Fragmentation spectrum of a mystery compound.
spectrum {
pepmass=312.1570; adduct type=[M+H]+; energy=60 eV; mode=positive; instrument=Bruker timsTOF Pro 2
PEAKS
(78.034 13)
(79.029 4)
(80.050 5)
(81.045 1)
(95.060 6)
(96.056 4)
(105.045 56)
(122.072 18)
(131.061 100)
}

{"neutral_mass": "311.1495", "precursor_ion": "C15H18N7O+", "fragments": "131.061 C8H7N2+; 122.072 C6H8N3+; 105.045 C6H5N2+; 96.056 C4H6N3+; 79.029 C4H3N2+", "formula": "C15H17N7O", "rdbe": "11", "groups": "aniline nitrogen, urea, pyridine, imidazole, pyrimidine", "smiles": "O=C(NCCNc1ncccn1)NCc1cn2ccccc2n1"}
